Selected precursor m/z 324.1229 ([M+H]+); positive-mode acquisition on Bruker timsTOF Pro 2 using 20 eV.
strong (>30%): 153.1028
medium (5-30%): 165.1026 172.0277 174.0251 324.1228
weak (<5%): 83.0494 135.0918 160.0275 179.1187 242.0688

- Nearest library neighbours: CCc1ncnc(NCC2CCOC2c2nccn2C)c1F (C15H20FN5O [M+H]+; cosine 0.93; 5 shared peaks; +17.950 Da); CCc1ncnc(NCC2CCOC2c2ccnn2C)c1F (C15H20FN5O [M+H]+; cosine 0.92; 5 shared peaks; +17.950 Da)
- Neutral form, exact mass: 323.1149
- Suggest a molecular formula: C14H18ClN5O2
- SMILES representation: COc1ncc(Cl)c(NCC2CCOC2c2ccnn2C)n1
